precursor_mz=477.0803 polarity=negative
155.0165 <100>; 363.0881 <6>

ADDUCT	[M+Cl]-
NEUTRAL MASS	442.1111
FORMULA	C21H19FN4O4S
PRECURSOR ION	C21H19ClFN4O4S-
SMILES	CC1(c2ccc(S(C)(=O)=O)cc2)NC(=O)N(Cc2ccn(-c3ccccc3F)n2)C1=O
INSTRUMENT	Orbitrap ID-X
COLLISION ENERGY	NCE 60
